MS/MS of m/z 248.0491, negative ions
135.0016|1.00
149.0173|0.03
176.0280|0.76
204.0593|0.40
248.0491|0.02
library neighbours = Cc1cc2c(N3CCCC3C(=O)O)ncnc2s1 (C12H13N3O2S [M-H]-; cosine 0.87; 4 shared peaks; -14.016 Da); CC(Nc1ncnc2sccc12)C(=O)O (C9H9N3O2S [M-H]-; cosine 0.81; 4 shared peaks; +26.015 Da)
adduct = [M-H]-
neutral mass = 249.0572
candidate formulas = C6H12ClN7S (+0.1 ppm), C11H11N3O2S (-3.3 ppm), C5H10F3N3O5 (-3.5 ppm); 12 CHNOPSFCl formulas within 5 ppm
formula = C11H11N3O2S
fragments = 204.0593 C10H10N3S-, 176.0280 C8H6N3S-, 135.0016 C6H3N2S-
smiles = O=C(O)C1CCCN1c1ncnc2sccc12
instrument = Orbitrap ID-X
collision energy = NCE 30
